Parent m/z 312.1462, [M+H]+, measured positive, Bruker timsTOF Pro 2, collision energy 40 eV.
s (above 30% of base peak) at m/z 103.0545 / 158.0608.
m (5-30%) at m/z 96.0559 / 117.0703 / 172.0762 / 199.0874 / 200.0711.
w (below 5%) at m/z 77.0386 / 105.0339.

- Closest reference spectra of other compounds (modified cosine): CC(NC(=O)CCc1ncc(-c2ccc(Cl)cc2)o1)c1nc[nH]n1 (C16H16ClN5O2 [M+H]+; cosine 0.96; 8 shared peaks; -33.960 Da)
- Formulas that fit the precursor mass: C10H23Cl2N7 (-0.9 ppm), C16H17N5O2 (+2.2 ppm), C8H18F5N5O2 (+2.8 ppm); 28 CHNOPSFCl formulas within 10 ppm
- Neutral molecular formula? C16H17N5O2
- Fragmentation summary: 200.0711 C12H10NO2+, 199.0874 C12H11N2O+, 172.0762 C11H10NO+, 158.0608 C10H8NO+, 96.0559 C4H6N3+
- Output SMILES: CC(NC(=O)CCc1ncc(-c2ccccc2)o1)c1nc[nH]n1
